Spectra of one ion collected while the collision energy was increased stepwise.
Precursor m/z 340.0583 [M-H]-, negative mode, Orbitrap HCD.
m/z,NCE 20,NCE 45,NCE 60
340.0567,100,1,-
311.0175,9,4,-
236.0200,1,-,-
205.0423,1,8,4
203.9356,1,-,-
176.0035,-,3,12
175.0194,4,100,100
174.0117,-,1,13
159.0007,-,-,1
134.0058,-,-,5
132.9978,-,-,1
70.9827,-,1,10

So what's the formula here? C17H15N3OS2
Proposed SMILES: CCSc1ccc(C(=O)Nc2nc(-c3cccnc3)cs2)cc1
